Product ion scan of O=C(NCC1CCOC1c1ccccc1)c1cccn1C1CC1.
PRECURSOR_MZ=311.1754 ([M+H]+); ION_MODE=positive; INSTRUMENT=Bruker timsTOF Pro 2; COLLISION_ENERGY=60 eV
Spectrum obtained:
peaks = {77.039: (0.263, "C6H5+"), 78.034: (0.092, "C5H4N+"), 79.054: (0.365, "C6H7+"), 80.050: (0.039, "C5H6N+"), 92.050: (0.040, "C6H6N+"), 94.030: (0.033, "C5H4NO+"), 106.066: (1.000, "C7H8N+"), 128.063: (0.085, "C10H8+"), 134.061: (0.083, "C8H8NO+")}
